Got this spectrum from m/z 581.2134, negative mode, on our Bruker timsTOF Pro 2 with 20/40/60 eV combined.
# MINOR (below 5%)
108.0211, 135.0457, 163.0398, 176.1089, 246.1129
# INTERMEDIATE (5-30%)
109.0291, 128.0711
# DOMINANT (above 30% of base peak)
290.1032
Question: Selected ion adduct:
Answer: [2M-H]-
Question: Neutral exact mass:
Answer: 291.1107
Question: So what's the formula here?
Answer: C15H17NO5
Question: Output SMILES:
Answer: CC(NC(=O)C1COc2ccccc2O1)(C(=O)O)C1CC1
